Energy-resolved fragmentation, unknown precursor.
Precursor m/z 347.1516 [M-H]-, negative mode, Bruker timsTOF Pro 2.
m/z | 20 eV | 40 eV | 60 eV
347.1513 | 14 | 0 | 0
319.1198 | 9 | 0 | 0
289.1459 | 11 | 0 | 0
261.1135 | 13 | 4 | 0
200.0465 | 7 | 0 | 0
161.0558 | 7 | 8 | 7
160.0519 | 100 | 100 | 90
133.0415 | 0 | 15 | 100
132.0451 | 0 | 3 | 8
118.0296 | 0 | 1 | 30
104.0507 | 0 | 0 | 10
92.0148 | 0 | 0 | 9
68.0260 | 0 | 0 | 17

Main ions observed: 289.1459 C18H17N4-, 261.1135 C16H13N4-, 160.0519 C8H6N3O-, 118.0296 C7H4NO-, 68.0260 C2H2N3-
Assigned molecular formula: C20H20N4O2
Resolved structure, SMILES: O=C(COc1cccc(-n2cncn2)c1)NC1(c2ccccc2)CCC1
